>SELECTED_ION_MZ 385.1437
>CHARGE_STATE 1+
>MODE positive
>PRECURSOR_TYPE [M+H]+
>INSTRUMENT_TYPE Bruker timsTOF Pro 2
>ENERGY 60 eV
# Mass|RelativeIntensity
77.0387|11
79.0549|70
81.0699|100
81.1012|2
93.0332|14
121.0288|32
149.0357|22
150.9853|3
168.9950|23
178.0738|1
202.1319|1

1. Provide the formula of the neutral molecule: C17H24N2O6S
2. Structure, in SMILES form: COC1CCC(N(C)C(=O)CNS(=O)(=O)c2ccc(C(=O)O)cc2)CC1
